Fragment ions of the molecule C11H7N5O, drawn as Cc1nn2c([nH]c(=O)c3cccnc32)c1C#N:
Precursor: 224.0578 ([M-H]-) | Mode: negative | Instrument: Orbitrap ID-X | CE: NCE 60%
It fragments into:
peak_list:
  41.998: 36
  50.003: 10
  64.006: 22
  147.031: 12
  154.028: 6
  156.044: 14
  157.028: 7
  167.036: 12
  170.036: 100
  171.031: 58
  181.039: 23
  183.031: 9
  184.038: 16
  197.046: 34
  209.034: 9
  224.057: 9
